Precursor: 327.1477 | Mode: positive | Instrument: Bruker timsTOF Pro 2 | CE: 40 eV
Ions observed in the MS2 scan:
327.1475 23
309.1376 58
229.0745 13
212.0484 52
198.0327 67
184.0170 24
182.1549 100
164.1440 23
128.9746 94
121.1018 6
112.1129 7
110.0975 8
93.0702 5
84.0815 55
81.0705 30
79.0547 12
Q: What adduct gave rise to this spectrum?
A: [M+H]+
Q: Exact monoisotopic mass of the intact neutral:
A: 326.1397
Q: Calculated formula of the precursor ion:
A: C16H24ClN2O3+
Q: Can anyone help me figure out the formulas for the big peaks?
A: 309.1376 C16H22ClN2O2+, 198.0327 C9H9ClNO2+, 182.1549 C11H20NO+, 128.9746 C5H2ClO2+, 84.0815 C5H10N+
Q: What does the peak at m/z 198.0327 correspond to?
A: C9H9ClNO2+
Q: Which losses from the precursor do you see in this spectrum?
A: H2O (water) to 309.1376
Q: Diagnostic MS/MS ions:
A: 84.0815 = tetrahydropyridinium (piperidine type)
Q: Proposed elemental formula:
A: C16H23ClN2O3
Q: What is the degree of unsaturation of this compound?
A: 6
Q: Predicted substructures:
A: amide, alcohol, tertiary amine, piperidine, furan, aryl chloride
Q: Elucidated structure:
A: O=C(NC1CCN(C2CCCCC2O)CC1)c1ccoc1Cl
